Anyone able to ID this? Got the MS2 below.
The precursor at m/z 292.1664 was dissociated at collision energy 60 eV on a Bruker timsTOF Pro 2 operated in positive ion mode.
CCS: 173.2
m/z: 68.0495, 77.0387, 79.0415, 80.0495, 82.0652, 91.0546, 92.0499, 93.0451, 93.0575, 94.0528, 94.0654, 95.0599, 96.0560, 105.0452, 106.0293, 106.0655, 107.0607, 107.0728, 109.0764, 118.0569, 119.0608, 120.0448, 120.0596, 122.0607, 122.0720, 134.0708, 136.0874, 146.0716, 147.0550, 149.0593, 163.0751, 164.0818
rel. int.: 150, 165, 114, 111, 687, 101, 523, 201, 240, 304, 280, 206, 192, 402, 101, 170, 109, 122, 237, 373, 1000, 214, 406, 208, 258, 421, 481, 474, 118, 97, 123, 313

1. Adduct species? [M+H]+
2. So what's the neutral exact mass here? 291.1583
3. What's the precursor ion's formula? C15H22N3O3+
4. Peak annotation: 146.0716 C8H8N3+, 136.0874 C7H10N3+, 134.0708 C7H8N3+, 119.0608 C7H7N2+, 82.0652 C5H8N+
5. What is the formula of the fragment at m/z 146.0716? C8H8N3+
6. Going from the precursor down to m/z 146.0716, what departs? C7H14O3
7. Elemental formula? C15H21N3O3
8. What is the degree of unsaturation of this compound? 7
9. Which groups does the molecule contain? amide; alcohol; furan; pyrazole
10. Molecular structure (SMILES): Cc1occc1-c1cc(NC(=O)CC(C)C)n(CCO)n1
